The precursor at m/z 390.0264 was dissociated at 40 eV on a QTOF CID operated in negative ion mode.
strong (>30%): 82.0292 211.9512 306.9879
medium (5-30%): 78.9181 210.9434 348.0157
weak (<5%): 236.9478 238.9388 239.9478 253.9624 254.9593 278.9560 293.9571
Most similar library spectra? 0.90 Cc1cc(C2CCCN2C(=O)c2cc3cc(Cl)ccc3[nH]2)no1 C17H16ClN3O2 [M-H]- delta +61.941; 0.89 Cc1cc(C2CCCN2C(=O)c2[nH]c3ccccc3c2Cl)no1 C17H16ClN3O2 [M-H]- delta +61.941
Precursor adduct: [M-H]-
Formula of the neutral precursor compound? C17H15BrFN3O2
What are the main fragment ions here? 348.0157 C15H12BrFN3O-; 211.9512 C8H4BrFN-; 210.9434 C8H3BrFN-; 82.0292 C4H4NO-; 78.9181 Br-
Structural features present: amide; benzene ring; indole; pyrrolidine; aryl fluoride; aryl bromide
Elucidated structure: Cc1cc(C2CCCN2C(=O)c2cc3c(F)cc(Br)cc3[nH]2)no1
